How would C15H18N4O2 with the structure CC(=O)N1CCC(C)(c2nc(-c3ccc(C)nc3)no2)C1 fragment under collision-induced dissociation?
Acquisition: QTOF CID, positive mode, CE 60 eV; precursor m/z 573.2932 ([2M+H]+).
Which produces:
**over 30%** 84.081, 287.149
**5 to 30%** 83.050, 84.095, 126.091, 134.072
